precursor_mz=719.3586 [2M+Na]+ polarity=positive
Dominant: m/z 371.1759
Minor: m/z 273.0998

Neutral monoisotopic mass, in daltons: 348.1849
Which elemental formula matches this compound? C19H25FN2O3
Ring/double-bond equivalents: 8
Exam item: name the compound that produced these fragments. 2-(2-fluorophenyl)-2-(morpholin-4-yl)-1-{7-oxa-1-azaspiro[3.5]nonan-1-yl}ethan-1-one
Annotated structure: O=C(C(c1ccccc1F)N1CCOCC1)N1CCC12CCOCC2
Instrument: Bruker timsTOF Pro 2
Which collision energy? 40 eV
Collision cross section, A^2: 257.2
